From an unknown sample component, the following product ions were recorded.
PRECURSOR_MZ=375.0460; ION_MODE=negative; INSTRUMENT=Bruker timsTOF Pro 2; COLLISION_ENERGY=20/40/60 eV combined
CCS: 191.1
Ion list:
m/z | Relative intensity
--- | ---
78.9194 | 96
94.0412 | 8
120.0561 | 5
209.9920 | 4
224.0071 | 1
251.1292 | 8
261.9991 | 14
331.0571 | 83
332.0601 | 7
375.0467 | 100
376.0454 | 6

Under [M-H]-, neutral M equals 375.0460 + 1.0073 = 376.0533 Da.
Allowing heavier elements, C16H17BrN4O2 fits at -0.6 ppm (RDBE 10).
With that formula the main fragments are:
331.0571 C15H16BrN4-, loss of carbon dioxide (CO2)
251.1292 C15H15N4-, loss of CHBrO2
209.9920 C9H9BrN-, loss of C7H7N3O2
120.0561 C6H6N3-, loss of C10H10BrNO2
94.0412 C4H4N3-, loss of C12H12BrNO2
78.9194 Br-, loss of C16H16N4O2; bromide
Cleaved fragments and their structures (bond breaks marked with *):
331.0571 *c1ccc(CN2CCN(c3cnccn3)CC2)c(Br)c1
251.1292 *c1ccc(CN2CCN(c3cnccn3)CC2)c(*)c1
94.0412 *N(*)c1cnccn1
Record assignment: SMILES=O=C(O)c1ccc(CN2CCN(c3cnccn3)CC2)c(Br)c1; formula=C16H17BrN4O2
